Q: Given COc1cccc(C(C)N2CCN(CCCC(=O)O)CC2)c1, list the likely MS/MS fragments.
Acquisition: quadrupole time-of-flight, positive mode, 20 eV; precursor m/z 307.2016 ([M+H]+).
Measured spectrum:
- 307.2022 <52%> C17H27N2O3+
- 173.1289 <100%> C8H17N2O2+
- 171.1126 <7%> C8H15N2O2+
- 155.1185 <6%> C8H15N2O+
- 135.0808 <99%> C9H11O+
- 105.0706 <3%> C8H9+
